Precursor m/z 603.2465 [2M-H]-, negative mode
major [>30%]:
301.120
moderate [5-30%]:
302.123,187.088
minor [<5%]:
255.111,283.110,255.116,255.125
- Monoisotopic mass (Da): 302.1267
- What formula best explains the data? C16H18N2O4
- Major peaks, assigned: 301.120 C16H17N2O4-, 283.110 C16H15N2O3-, 187.088 C11H11N2O-
- SMILES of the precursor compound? C1CC(O)(C(=O)O)CN1C(=O)c1cc2c(CC)cccc2[nH]1
- MS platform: Bruker timsTOF Pro 2
- Collision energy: 40 eV
- Collision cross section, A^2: 235.4
